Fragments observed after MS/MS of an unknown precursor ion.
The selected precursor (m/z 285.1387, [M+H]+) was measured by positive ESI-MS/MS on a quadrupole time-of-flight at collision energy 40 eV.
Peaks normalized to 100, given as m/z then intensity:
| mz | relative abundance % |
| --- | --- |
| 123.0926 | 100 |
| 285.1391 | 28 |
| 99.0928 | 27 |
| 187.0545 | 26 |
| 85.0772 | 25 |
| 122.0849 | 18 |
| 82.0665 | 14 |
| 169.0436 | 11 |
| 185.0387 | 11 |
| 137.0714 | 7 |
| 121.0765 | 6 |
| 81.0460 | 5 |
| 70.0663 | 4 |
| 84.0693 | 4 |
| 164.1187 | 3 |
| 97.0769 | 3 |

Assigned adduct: [M+H]+. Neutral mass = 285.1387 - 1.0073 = 284.1314 Da.
Formula: C12H20N4O2S, +2.6 ppm, RDBE 5 (one of 24 candidates at 10 ppm).
Main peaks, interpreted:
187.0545 C7H11N2O2S+, loss of C5H10N2
169.0436 C7H9N2OS+, loss of C5H12N2O
123.0926 C7H11N2+, loss of C5H10N2O2S
122.0849 C7H10N2+, loss of C5H11N2O2S
99.0928 C5H11N2+, loss of C7H10N2O2S
85.0772 C4H9N2+, loss of C8H12N2O2S
82.0665 C5H8N+, loss of C7H13N3O2S
Which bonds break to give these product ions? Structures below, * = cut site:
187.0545 *S(=O)(=O)c1cn2c(n1)CCCC2
123.0926 *c1cn2c(n1)CCCC2
122.0849 *c1cn2c(n1)CCCC2
99.0928 *N1CCNC(C)C1
Compound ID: (3S)-1-{5H,6H,7H,8H-imidazo[1,2-a]pyridine-2-sulfonyl}-3-methylpiperazine; molecular formula C12H20N4O2S; SMILES CC1CN(S(=O)(=O)c2cn3c(n2)CCCC3)CCN1
